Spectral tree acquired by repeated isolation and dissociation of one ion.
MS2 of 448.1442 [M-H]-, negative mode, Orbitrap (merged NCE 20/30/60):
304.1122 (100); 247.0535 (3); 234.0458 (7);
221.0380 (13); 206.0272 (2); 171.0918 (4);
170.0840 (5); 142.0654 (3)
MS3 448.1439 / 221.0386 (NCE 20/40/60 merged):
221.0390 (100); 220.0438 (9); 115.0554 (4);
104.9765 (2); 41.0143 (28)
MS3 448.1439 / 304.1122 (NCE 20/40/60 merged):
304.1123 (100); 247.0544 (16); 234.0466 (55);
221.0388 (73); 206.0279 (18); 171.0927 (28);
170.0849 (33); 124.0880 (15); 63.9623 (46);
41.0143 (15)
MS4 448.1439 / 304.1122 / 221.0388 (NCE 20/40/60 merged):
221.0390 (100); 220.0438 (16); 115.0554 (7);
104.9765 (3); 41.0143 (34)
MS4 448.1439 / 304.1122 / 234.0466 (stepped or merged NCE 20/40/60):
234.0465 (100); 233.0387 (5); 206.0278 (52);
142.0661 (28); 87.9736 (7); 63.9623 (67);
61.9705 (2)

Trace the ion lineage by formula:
C23H22N5O3S-, minus C13H13N3O gives C10H9N2O2S-
C23H22N5O3S-, minus C8H4N2O gives C15H18N3O2S-, minus C5H9N gives C10H9N2O2S-
C23H22N5O3S-, minus C8H4N2O gives C15H18N3O2S-, minus C4H8N gives C11H10N2O2S-
MolecularFormula: C23H23N5O3S. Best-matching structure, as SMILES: CC1=C(c2ccccc2)S(=O)(=O)N=C1N1CCCN(C(=O)Nc2cccc(C#N)c2)CC1. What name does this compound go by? N-(3-CYANOPHENYL)-4-(4-METHYL-1,1-DIOXIDO-5-PHENYL-3-ISOTHIAZOLYL)-1,4-DIAZEPANE-1-CARBOXAMIDE.
